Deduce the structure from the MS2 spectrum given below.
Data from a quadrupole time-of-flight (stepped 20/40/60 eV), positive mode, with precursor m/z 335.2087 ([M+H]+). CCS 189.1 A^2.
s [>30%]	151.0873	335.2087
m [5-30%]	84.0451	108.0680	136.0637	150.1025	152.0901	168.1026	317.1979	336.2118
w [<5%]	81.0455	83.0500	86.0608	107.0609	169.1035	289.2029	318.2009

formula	C17H26N4O3
smiles	CC(C)c1cc(C(=O)NC2CCN(C3CCOCC3)C2=O)nn1C
